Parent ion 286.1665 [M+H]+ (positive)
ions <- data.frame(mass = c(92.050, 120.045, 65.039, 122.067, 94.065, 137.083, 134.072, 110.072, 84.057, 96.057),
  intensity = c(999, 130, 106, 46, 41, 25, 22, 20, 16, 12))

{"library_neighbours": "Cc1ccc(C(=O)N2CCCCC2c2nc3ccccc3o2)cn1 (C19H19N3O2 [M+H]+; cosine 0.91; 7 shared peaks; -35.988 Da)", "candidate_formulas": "C15H19N5O (+0.9 ppm), C15H27NS2 (+2.6 ppm), C14H24ClN3O (-5.5 ppm), C9H21F2N5O3 (-7.1 ppm), C8H24N5O4P (+9.2 ppm); 15 CHNOPSFCl formulas within 10 ppm", "formula": "C15H19N5O", "rdbe": "9", "groups": "amide, pyridine, piperidine", "smiles": "Cc1ccc(C(=O)N2CCCCC2c2n[nH]c(C)n2)cn1", "name": "2-methyl-5-[2-(5-methyl-1H-1,2,4-triazol-3-yl)piperidine-1-carbonyl]pyridine", "instrument": "Bruker timsTOF Pro 2", "collision_energy": "60 eV", "ccs": "171.9"}
